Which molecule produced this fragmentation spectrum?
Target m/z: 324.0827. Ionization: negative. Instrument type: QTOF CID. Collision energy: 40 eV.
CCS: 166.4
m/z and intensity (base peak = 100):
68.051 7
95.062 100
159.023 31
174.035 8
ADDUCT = [M-H]-
FORMULA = C14H16FN3O3S
SMILES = c1(C)cnn(C)c1S(=O)(=O)NC1c2ccc(F)cc2OC1C
NAME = N-(6-fluoro-2-methyl-2,3-dihydro-1-benzofuran-3-yl)-1,4-dimethyl-1H-pyrazole-5-sulfonamide
